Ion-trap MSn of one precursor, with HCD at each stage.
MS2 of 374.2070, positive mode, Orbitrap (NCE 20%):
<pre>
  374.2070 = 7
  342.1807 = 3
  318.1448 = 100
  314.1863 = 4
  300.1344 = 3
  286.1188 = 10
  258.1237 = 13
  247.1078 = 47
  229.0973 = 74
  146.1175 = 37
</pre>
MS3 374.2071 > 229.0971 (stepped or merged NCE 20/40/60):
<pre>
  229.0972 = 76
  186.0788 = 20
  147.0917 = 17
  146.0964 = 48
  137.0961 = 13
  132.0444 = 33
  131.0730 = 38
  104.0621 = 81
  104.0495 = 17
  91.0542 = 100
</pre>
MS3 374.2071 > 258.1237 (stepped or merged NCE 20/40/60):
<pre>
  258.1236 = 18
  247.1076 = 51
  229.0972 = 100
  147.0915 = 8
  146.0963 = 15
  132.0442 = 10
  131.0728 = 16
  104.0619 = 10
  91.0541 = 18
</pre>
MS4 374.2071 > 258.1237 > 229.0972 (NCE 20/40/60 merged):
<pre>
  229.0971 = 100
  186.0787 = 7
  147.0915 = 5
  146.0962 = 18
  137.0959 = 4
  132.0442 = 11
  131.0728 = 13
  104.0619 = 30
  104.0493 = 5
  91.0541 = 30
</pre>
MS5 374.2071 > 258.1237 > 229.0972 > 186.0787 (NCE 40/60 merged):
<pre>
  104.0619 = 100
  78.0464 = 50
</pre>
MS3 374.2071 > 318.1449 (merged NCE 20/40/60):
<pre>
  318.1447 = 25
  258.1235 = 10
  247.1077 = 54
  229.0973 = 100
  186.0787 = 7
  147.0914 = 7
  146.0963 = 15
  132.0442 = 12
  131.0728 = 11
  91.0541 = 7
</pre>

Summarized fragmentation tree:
C20H28N3O4+ -(C7H15NO2)-> C13H13N2O2+
C20H28N3O4+ -(C6H12O2)-> C14H16N3O2+ -(CH3N)-> C13H13N2O2+ -(C2H3O)-> C11H10N2O+
C20H28N3O4+ -(C4H8)-> C16H20N3O4+
- What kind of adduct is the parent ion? [M+H]+
- Assigned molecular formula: C20H27N3O4
- Suggested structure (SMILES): c1(C(=O)N(CC(=O)OC)C(C)CC)nn(-c2ccc(C(C)C)cc2)cc1O
